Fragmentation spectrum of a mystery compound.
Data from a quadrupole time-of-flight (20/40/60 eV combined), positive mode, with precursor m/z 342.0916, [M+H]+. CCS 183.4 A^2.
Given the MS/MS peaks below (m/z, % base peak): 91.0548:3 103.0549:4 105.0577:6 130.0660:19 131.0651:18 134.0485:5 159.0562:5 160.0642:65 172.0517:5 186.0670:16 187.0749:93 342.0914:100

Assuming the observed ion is [M+H]+, M is 342.0916 - 1.0073 = 341.0843 Da.
Accurate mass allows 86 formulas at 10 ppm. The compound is C17H15N3O3S (+2.7 ppm, 12 rings plus double bonds).
Peak-by-peak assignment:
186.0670 C10H8N3O+, loss of C7H8O2S
91.0548 C7H7+, loss of C10H9N3O3S
Confirmed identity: 4-methyl-N-[3-(6-oxo-1,6-dihydropyridazin-3-yl)phenyl]benzene-1-sulfonamide, C17H15N3O3S, Cc1ccc(S(=O)(=O)Nc2cccc(-c3ccc(=O)[nH]n3)c2)cc1
